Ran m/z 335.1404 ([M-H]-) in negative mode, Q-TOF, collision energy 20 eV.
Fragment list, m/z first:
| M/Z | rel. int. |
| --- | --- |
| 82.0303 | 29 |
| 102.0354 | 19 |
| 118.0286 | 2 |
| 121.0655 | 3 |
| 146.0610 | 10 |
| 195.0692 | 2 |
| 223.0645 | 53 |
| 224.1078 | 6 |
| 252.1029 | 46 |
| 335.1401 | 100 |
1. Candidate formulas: C20H20N2O3 (+0.8 ppm), C8H23F2N6O4P (-2.9 ppm), C10H18F6N6 (-6.1 ppm); 53 CHNOPSFCl formulas within 10 ppm
2. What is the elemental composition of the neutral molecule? C20H20N2O3
3. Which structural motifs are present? amide, benzene ring
4. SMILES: CCOc1ccc(C(NC(=O)c2ocnc2C)c2ccccc2)cc1
